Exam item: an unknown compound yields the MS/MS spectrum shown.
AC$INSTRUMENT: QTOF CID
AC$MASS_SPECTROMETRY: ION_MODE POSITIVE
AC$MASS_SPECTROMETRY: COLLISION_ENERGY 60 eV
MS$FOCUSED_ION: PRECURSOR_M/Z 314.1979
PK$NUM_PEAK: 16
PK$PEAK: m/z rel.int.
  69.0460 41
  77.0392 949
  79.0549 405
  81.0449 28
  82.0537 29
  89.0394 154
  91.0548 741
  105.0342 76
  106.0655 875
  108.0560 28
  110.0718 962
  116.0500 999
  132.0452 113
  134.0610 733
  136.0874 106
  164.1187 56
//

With [M+H]+ as the ion type, we get M = 314.1979 - 1.0073 = 313.1906.
At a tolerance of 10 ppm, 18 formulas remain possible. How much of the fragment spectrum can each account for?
C17H23N5O +1.2 ppm, 100%
C14H24FN5O2 -2.5 ppm, 82%
C15H28N3O2P -4.1 ppm, 82%
C14H27N5OS -9.6 ppm, 82%
Fragments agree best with C17H23N5O, which has 9 rings plus double bonds and a +1.2 ppm error.
Consistent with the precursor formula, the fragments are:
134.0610 C8H8NO+, loss of C9H16N4
132.0452 C8H6NO+, loss of C9H18N4
116.0500 C8H6N+, loss of C9H18N4O
110.0718 C5H8N3+, loss of C12H16N2O
106.0655 C7H8N+, loss of C10H16N4O
91.0548 C7H7+, loss of C10H17N5O
89.0394 C7H5+, loss of C10H19N5O
79.0549 C6H7+, loss of C11H17N5O
77.0392 C6H5+, loss of C11H19N5O; phenyl
Proposed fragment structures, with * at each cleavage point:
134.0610 *C(=O)c1ccccc1NC
132.0452 *C(=O)c1ccccc1NC
106.0655 *c1ccccc1NC
79.0549 *c1ccccc1*
The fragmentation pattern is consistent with CNc1ccccc1C(=O)NC1CCN(c2nccn2C)CC1, formula C17H23N5O.
